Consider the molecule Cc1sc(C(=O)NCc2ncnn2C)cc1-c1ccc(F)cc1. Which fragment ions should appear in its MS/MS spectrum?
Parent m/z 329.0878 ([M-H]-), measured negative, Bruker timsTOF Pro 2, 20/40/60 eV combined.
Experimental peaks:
```text
• 191.0340 → 100 [C11H8FS-]
• 190.0261 → 34 [C11H7FS-]
• 329.0882 → 28 [C16H14FN4OS-]
• 159.0618 → 13
• 137.0470 → 10 [C5H5N4O-]
• 189.0186 → 6 [C11H6FS-]
• 109.0518 → 5 [C4H5N4-]
• 82.0418 → 3
• 171.0266 → 2 [C11H7S-]
```
